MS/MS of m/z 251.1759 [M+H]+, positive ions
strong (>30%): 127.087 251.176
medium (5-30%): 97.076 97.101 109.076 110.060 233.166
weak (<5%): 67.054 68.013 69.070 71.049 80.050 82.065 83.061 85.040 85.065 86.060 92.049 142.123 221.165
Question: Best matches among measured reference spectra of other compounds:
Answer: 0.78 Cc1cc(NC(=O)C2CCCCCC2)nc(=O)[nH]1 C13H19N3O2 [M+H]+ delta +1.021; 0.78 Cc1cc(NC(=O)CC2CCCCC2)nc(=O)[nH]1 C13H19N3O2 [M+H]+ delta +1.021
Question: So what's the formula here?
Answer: C14H22N2O2
Question: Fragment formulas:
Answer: 233.166 C14H21N2O+; 221.165 C13H21N2O+; 127.087 C6H11N2O+; 109.076 C6H9N2+; 97.101 C7H13+; 97.076 C5H9N2+; 85.040 C3H5N2O+; 68.013 C3H2NO+
Question: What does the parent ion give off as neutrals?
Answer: H2O (water) to 233.166; CH2O (formaldehyde) to 221.165
Question: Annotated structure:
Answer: C1CCCC(c2nc(CC3CCCO3)no2)CC1
Question: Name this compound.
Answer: 5-cycloheptyl-3-[(oxolan-2-yl)methyl]-1,2,4-oxadiazole
Question: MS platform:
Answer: Bruker timsTOF Pro 2
Question: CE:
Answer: 20/40/60 eV combined
Question: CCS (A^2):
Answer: 159.0
